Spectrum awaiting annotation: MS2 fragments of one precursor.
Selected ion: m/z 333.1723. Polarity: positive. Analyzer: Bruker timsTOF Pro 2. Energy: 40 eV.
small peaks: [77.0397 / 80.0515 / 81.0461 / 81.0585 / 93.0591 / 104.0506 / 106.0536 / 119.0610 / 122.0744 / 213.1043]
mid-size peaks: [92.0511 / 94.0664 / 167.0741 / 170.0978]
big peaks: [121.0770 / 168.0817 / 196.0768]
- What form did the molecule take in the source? [M+H]+
- What's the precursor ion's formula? C20H21N4O+
- Proposed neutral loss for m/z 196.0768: C7H11N3
- Diagnostic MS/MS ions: 77.0397 = phenyl
- Which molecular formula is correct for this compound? C20H20N4O
- Rings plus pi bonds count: 13
- Contained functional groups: amide, aniline nitrogen, benzene ring, pyrazole
- What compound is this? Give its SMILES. c1(C(=O)NC2CCc3[nH]ncc3C2)cccc(Nc2ccccc2)c1
